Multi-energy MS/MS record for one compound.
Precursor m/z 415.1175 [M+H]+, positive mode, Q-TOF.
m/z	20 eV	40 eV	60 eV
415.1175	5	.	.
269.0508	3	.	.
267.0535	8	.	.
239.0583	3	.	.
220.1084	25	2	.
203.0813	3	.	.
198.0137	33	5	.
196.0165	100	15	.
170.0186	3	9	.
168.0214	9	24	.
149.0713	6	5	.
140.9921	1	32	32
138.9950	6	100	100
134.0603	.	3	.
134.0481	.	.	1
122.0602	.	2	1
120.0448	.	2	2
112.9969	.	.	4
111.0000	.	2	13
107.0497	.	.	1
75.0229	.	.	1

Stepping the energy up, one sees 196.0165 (C9H7ClNO2+) lose its lead to 138.9950 (C7H4ClO+).
FORMULA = C20H19ClN4O4
SMILES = COc1ccccc1-c1noc(C(C)NC(=O)CNC(=O)c2ccccc2Cl)n1
